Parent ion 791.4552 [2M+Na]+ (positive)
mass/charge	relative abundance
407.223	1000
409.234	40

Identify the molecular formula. C22H29FN4O
Instrument: Bruker timsTOF Pro 2
Energy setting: 20/40/60 eV combined
CCS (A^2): 279.3
